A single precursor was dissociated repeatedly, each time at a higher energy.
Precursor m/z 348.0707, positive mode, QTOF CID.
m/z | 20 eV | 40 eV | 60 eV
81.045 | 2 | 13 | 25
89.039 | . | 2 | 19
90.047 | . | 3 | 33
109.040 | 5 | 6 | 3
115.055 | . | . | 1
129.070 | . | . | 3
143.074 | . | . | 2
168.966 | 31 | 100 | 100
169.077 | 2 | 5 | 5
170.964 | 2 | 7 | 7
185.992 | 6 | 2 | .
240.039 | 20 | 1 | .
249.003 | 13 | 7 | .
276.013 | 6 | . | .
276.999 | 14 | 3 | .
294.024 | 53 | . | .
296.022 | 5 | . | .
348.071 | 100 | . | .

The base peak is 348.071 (C16H19BrN3O+) when the collision energy is low and 168.966 (C7H6Br+) when it is high.
Q: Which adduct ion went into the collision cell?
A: [M+H]+
Q: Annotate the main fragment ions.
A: 294.024 C12H13BrN3O+; 276.999 C12H10BrN2O+; 240.039 C11H15BrN+; 168.966 C7H6Br+; 90.047 C7H6+; 89.039 C7H5+; 81.045 C4H5N2+
Q: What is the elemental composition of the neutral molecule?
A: C16H18BrN3O
Q: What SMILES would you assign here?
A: O=C(Cc1ccn[nH]1)N(Cc1cccc(Br)c1)CC1CC1
